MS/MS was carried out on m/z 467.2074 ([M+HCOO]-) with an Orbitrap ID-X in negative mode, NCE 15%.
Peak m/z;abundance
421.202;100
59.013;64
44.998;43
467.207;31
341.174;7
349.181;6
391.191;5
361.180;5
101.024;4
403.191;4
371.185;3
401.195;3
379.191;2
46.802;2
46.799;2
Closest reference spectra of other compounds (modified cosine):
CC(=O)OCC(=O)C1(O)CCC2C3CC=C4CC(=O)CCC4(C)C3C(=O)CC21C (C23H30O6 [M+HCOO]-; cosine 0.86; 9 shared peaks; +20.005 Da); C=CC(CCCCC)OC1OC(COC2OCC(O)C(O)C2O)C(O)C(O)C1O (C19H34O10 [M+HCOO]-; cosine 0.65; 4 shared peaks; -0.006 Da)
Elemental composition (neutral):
C23H31FO6
Top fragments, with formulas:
421.202 C23H30FO6-; 59.013 C2H3O2-; 44.998 CHO2-
